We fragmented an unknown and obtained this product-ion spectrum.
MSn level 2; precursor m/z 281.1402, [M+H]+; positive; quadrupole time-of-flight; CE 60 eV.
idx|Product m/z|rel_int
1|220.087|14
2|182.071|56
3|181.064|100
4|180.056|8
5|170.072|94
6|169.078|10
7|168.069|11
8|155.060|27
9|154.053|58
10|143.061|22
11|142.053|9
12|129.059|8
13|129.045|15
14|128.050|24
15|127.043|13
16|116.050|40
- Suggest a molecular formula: C16H16N4O
- Translate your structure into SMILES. N#Cc1cnc2ccccc2c1N1CCC(C(N)=O)CC1
